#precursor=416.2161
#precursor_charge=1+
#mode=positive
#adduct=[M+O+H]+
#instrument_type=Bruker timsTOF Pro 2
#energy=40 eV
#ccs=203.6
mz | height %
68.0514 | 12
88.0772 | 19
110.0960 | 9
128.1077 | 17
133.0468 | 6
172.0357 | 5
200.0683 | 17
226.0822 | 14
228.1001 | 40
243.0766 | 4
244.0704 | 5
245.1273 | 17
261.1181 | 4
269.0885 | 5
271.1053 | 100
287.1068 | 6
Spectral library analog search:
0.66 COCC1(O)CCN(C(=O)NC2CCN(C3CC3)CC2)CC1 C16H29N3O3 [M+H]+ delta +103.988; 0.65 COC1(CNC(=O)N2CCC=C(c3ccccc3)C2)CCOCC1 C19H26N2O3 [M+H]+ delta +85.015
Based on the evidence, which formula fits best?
C20H28F3N3O2
What's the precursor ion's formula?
C20H29F3N3O3+
Assign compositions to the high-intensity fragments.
271.1053 C13H14F3N2O+; 228.1001 C12H13F3N+; 88.0772 C4H10NO+
Propose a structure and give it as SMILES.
CCN1CCC(NC(=O)NCC2CCOC2(C)C)C1c1cc(F)c(F)c(F)c1
What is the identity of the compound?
1-[(2,2-dimethyloxolan-3-yl)methyl]-3-[1-ethyl-2-(3,4,5-trifluorophenyl)pyrrolidin-3-yl]urea
